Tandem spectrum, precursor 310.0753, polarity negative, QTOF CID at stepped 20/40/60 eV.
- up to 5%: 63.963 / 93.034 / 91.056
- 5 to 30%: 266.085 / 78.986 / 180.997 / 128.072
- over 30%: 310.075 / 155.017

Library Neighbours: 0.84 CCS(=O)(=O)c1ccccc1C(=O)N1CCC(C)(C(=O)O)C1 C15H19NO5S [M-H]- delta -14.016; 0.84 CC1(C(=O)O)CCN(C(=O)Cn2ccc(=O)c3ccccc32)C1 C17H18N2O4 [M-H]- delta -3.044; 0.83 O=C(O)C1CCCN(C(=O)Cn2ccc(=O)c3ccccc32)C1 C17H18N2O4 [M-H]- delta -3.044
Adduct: [M-H]-
Formula: C14H17NO5S
Precursor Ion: C14H16NO5S-
Fragments: 266.085 C13H16NO3S-, 155.017 C7H7O2S-, 78.986 CH3O2S-
Rdbe: 7
Groups: carboxylic acid, amide, sulfone, benzene ring, pyrrolidine
Name: 1-(2-methanesulfonylbenzoyl)-3-methylpyrrolidine-3-carboxylic acid
Smiles: CC1(C(=O)O)CCN(C(=O)c2ccccc2S(C)(=O)=O)C1
